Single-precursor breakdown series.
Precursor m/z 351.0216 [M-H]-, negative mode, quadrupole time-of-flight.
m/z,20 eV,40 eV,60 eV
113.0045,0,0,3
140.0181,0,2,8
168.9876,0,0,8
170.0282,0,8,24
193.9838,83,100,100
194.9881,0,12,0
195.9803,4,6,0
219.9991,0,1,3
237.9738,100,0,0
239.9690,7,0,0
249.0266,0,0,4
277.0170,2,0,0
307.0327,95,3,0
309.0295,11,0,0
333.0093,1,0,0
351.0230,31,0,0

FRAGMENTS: 307.0327 C14H12ClN2O2S-; 193.9838 C9H5ClNS-
FORMULA: C15H13ClN2O4S
SMILES: O=C(O)C1COCCN1C(=O)c1csc(-c2cccc(Cl)c2)n1
